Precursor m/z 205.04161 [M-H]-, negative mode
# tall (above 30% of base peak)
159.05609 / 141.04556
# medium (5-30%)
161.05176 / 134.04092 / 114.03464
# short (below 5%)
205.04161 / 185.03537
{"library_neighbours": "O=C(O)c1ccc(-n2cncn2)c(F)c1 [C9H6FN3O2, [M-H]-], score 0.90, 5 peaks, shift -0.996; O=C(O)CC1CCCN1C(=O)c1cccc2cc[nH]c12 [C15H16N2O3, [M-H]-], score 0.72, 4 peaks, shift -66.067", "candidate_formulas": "C10H7FN2O2 (-1.3 ppm), C11H11O2P (-3.8 ppm), C13H6N2O (+4.2 ppm); 6 CHNOPSFCl formulas within 5 ppm", "formula": "C10H7FN2O2", "fragments": "161.05176 C9H6FN2-, 141.04556 C9H5N2-", "neutral_losses": "CO2 (carbon dioxide) to 161.05176", "groups": "carboxylic acid, benzene ring, pyrazole, aryl fluoride", "smiles": "O=C(O)c1ccc(-n2cccn2)c(F)c1", "name": "3-fluoro-4-(1H-pyrazol-1-yl)benzoic acid", "instrument": "Orbitrap ID-X", "collision_energy": "NCE 30%"}
